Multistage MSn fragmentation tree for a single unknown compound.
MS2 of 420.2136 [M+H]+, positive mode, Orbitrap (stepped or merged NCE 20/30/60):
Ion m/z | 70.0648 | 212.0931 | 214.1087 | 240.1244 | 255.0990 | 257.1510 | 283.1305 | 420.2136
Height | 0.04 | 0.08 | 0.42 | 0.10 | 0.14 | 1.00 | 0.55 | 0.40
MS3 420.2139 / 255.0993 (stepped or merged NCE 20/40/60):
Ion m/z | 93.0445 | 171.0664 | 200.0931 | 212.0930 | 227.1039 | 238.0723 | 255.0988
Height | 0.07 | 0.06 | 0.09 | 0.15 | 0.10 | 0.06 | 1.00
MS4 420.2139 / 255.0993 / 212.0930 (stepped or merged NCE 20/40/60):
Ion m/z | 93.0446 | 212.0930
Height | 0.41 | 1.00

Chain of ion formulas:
C22H26N7O2+, minus C10H15NO gives C12H11N6O+, minus CHNO gives C11H10N5+
FORMULA	C22H25N7O2
SMILES	CCOc1ccccc1NC(=O)N1CCN(c2ccc(Nc3cccnc3)nn2)CC1
